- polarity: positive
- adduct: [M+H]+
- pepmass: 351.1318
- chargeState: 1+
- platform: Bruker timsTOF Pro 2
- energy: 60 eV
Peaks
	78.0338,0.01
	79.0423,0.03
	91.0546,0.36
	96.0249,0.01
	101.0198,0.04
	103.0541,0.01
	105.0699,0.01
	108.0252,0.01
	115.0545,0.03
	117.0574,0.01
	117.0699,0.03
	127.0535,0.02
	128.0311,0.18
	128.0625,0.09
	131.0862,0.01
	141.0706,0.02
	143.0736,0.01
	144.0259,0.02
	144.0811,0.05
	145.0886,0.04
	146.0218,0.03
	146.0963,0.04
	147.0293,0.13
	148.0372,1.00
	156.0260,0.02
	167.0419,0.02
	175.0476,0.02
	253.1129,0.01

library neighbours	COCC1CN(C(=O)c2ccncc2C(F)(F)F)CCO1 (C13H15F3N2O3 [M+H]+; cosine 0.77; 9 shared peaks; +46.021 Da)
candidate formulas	C18H17F3N2O2 (+0.9 ppm), C11H25F2N2O4PS (+1.3 ppm), C14H27N2O2PS2 (-1.8 ppm), C16H28ClO2PS (+2.6 ppm), C15H18N4O6 (+5.4 ppm); 87 CHNOPSFCl formulas within 10 ppm
formula	C18H17F3N2O2
fragments	148.0372 C6H5F3N+; 147.0293 C6H4F3N+; 146.0963 C10H12N+; 145.0886 C10H11N+; 144.0811 C10H10N+; 128.0625 C10H8+; 128.0311 C6H4F2N+; 91.0546 C7H7+
name	{3-phenyl-1-[3-(trifluoromethyl)pyridine-4-carbonyl]pyrrolidin-3-yl}methanol
smiles	O=C(c1ccncc1C(F)(F)F)N1CCC(CO)(c2ccccc2)C1
